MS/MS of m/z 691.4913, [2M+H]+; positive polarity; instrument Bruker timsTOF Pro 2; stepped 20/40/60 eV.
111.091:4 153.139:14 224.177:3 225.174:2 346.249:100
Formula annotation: C20H31N3O2. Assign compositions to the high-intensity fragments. 346.249 C20H32N3O2+, 153.139 C9H17N2+, 111.091 C6H11N2+. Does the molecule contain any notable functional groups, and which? amide, tertiary amine, benzene ring, piperazine. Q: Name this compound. 1-[3-(4-ethylpiperazin-1-yl)azetidin-1-yl]-2-(2-methylphenoxy)butan-1-one. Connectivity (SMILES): CCC(Oc1ccccc1C)C(=O)N1CC(N2CCN(CC)CC2)C1.
